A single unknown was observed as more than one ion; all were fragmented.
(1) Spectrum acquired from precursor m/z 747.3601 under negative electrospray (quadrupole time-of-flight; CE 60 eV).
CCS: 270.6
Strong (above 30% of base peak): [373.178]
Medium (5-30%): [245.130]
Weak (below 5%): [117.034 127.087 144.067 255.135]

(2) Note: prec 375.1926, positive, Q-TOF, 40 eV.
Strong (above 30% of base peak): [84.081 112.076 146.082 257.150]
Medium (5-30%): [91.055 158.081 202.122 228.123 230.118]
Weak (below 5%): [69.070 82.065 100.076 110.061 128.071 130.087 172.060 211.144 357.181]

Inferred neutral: 374.1837 from 747.3601 as [2M-H]-, 374.1853 from 375.1926 as [M+H]+
1. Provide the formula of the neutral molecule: C20H26N2O5
2. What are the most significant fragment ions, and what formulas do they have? from the [M+H]+ precursor, 257.150 C12H21N2O4+; 202.122 C13H16NO+; 146.082 C6H12NO3+; 112.076 C6H10NO+; 84.081 C5H10N+
3. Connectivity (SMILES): C1CN(C(=O)C2CCCN(C(=O)Cc3ccccc3)C2)CCC1(O)C(=O)O
